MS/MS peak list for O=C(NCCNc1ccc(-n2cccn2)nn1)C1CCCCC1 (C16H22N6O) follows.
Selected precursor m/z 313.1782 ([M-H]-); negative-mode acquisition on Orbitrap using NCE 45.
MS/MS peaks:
| m/z | rel. int. |
|---|---|
| 160.0621 | 100 |
| 203.1042 | 30 |
| 126.0918 | 23 |
| 67.0296 | 8 |
| 186.0775 | 4 |
| 41.9980 | 2 |
